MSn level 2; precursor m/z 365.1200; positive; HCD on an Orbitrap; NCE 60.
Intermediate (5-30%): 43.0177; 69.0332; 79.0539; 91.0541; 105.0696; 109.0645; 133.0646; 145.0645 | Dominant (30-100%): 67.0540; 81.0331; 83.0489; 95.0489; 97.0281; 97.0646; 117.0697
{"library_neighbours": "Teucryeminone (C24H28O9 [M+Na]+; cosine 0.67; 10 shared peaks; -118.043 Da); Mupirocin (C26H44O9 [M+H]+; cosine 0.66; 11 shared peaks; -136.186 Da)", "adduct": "[M+Na]+", "candidate_formulas": "C16H21F2N2O2P (-0.3 ppm), C16H22O8 (-2.0 ppm), C20H20ClFN2 (+2.6 ppm), C10H18ClF3N8 (+3.7 ppm); 34 CHNOPSFCl formulas within 5 ppm", "formula": "C16H22O8", "fragments": "97.0646 C6H9O+; 95.0489 C6H7O+; 67.0540 C5H7+", "class": "Tricarboxylic acids and derivatives", "groups": "ester; lactone; alcohol", "smiles": "OC(C=CC(OC(C)=O)C(C)OC(C)=O)C(O)C1CC=CC(=O)O1", "name": "6-(1,2-Dihydroxy-5,6-diacetoxy-3-heptenyl)-5,6-dihydro-2H-pyran-2-one", "main_family": "Lamiaceae"}
